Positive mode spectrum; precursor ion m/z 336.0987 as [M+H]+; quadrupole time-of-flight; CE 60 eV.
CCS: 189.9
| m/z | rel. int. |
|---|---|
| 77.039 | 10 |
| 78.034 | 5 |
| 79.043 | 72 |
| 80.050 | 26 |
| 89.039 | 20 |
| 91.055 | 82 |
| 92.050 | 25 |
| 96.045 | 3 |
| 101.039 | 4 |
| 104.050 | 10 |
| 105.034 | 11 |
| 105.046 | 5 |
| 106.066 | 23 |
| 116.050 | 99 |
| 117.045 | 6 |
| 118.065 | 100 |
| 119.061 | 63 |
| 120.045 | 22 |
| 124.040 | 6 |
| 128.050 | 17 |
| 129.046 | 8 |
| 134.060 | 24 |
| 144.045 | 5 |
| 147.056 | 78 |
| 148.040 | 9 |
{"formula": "C18H13N3O4", "smiles": "c1ccc2c(c1)C(C(=O)O)CN2C(=O)c1cc(-c2ccncc2)on1"}
